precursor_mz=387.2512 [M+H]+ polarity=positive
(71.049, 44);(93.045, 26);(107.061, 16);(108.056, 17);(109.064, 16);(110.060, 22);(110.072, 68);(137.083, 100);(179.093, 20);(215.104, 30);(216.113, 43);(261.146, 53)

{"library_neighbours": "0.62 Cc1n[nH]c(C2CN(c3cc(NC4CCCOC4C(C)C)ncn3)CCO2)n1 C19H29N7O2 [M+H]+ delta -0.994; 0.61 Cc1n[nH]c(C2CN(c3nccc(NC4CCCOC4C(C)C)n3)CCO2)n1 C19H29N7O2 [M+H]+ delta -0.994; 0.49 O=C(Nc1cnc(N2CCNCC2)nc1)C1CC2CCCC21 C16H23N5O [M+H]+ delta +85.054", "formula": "C20H30N6O2", "fragments": "261.146 C12H17N6O+; 137.083 C6H9N4+; 110.072 C5H8N3+", "smiles": "CC(C)C1OCCCC1Nc1cc(N2CCOC(c3cnn(C)c3)C2)ncn1", "instrument": "Bruker timsTOF Pro 2", "collision_energy": "60 eV", "ccs": "204.4"}
